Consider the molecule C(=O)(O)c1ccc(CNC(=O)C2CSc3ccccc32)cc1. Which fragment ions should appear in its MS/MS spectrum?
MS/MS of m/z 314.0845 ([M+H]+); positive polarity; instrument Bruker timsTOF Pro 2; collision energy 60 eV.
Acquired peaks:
77.039 198
79.055 45
91.055 999
107.050 767
134.019 34
135.027 588
135.044 110
CCS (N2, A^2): 176.3
